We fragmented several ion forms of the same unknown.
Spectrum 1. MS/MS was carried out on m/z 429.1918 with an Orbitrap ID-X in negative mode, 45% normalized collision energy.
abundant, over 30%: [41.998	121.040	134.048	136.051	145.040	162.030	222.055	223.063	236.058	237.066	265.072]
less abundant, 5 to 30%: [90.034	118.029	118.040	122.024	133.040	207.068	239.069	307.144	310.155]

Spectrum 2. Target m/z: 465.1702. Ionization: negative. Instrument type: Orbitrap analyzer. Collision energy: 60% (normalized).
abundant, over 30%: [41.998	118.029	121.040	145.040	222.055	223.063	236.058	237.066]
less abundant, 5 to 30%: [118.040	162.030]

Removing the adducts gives 430.1991 from 429.1918 as [M-H]-, 430.2008 from 465.1702 as [M+Cl]-.
Which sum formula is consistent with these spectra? C25H26N4O3
Fragment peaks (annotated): from the [M-H]- precursor, 222.055 C14H8NO2-; 162.030 C7H4N3O2-; 145.040 C8H5N2O-; 136.051 C6H6N3O-; 121.040 C6H5N2O-
Write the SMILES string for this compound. CCCCCOc1ccc(C2Nc3ccccc3C(=O)N2NC(=O)c2ccncc2)cc1
